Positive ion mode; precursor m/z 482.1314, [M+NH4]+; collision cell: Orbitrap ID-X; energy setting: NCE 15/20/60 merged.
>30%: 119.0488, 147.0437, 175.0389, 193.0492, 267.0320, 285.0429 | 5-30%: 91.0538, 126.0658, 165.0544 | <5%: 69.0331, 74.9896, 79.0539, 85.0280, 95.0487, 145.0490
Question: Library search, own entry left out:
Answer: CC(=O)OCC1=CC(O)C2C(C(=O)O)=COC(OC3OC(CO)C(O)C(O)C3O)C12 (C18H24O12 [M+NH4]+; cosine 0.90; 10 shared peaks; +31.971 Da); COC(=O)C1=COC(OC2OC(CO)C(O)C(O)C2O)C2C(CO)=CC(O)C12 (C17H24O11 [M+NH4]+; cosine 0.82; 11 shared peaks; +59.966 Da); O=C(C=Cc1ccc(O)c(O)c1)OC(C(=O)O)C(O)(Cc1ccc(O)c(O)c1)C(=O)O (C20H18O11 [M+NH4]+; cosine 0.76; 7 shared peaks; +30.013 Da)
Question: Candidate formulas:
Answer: C20H18F2N4O5S (+2.1 ppm), C18H24O12S (-2.7 ppm), C19H21Cl2F3N4O2 (-3.9 ppm); 203 CHNOPSFCl formulas within 5 ppm
Question: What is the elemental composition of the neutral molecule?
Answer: C18H24O12S
Question: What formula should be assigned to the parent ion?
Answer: C18H28NO12S+
Question: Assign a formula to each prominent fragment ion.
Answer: 285.0429 C12H13O6S+; 267.0320 C12H11O5S+; 193.0492 C10H9O4+; 175.0389 C10H7O3+; 165.0544 C9H9O3+; 147.0437 C9H7O2+; 119.0488 C8H7O+; 74.9896 C2H3OS+
Question: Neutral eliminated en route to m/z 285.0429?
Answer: C6H15NO6
Question: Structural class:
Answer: Lipids and lipid-like molecules > Prenol lipids
Question: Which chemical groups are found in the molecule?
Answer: carboxylic acid, alcohol, thioether, glycoside
Question: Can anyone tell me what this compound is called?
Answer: paederosidic acid
Question: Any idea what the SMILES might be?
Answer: CSC(=O)OCC1=CC(O)C2C(C(=O)O)=COC(OC3OC(CO)C(O)C(O)C3O)C12
Question: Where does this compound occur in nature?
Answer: Paederia scandens, Paederia foetida and 1 more
